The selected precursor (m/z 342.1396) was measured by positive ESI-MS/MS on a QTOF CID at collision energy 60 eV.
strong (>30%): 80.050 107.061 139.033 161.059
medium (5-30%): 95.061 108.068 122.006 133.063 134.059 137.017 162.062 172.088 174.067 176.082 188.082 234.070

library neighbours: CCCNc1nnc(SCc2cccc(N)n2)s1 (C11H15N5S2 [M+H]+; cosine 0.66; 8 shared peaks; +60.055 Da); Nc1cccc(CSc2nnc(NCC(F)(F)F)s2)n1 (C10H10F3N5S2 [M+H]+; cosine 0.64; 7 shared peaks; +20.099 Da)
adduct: [M+H]+
candidate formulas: C9H15F4N9O (-3.7 ppm), C17H19N5OS (+3.8 ppm), C11H19ClF3N7 (-5.7 ppm), C7H20F4N7O2P (-8.5 ppm), C11H24FN5O2S2 (-9.4 ppm); 54 CHNOPSFCl formulas within 10 ppm
formula: C17H19N5OS
fragments: 188.082 C10H10N3O+, 176.082 C9H10N3O+, 172.088 C10H10N3+, 139.033 C6H7N2S+, 122.006 C6H4NS+, 107.061 C6H7N2+, 95.061 C5H7N2+, 80.050 C5H6N+
name: 6-({[4-ethyl-5-(2-methoxyphenyl)-4H-1,2,4-triazol-3-yl]sulfanyl}methyl)pyridin-2-amine
smiles: CCn1c(SCc2cccc(N)n2)nnc1-c1ccccc1OC
